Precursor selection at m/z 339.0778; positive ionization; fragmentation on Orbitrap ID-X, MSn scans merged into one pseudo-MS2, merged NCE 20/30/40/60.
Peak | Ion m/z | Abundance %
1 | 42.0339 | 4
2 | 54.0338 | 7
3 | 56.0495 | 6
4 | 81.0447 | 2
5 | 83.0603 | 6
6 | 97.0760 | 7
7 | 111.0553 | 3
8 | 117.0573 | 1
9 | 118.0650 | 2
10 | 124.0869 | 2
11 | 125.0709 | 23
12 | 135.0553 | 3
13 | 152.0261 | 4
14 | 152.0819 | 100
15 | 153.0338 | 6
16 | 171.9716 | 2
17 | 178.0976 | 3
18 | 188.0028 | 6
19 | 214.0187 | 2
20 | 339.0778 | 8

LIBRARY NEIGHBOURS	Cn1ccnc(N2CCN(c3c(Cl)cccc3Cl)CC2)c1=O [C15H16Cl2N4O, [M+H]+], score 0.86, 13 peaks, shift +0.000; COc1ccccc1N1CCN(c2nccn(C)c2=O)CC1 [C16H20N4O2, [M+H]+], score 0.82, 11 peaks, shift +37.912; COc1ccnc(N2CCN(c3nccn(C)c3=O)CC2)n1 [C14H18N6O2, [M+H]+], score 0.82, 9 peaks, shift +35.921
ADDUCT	[M+H]+
NEUTRAL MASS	338.0701
FORMULA	C15H16Cl2N4O
NAME	3-[4-(2,3-dichlorophenyl)piperazin-1-yl]-1-methyl-1,2-dihydropyrazin-2-one
SMILES	c1(N2CCN(c3cccc(Cl)c3Cl)CC2)nccn(C)c1=O
